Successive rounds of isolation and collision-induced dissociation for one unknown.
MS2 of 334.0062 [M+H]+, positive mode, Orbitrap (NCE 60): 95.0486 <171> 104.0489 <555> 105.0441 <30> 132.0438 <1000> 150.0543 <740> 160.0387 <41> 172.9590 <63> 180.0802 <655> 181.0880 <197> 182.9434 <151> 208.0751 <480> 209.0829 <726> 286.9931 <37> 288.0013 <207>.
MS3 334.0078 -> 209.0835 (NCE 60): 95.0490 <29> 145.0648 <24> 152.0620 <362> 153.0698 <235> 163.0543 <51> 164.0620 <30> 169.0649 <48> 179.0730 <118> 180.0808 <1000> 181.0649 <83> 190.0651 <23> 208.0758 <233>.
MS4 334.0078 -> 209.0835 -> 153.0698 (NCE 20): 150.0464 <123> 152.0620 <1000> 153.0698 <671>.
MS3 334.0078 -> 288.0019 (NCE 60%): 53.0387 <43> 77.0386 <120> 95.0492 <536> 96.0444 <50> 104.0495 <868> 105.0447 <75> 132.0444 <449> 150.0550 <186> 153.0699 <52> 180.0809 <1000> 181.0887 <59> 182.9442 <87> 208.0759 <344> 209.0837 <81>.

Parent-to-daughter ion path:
C15H13BrNO3+ -(CH2BrO2)-> C14H11NO+
C15H13BrNO3+ -(CH2O2)-> C14H11BrNO+
Formula	C15H12BrNO3
Name	Bromfenac
Smiles	c1(N)c(CC(=O)O)cccc1C(=O)c1ccc(Br)cc1
